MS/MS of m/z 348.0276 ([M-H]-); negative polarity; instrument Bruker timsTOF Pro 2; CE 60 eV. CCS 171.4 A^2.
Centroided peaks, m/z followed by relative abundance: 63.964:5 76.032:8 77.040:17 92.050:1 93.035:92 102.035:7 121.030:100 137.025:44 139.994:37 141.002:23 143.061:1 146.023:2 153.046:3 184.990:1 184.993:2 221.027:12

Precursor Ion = C12H9F3N3O4S-
Formula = C12H10F3N3O4S
Rdbe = 8
Smiles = O=C(O)c1ccc(S(=O)(=O)Nc2cnn(CC(F)(F)F)c2)cc1
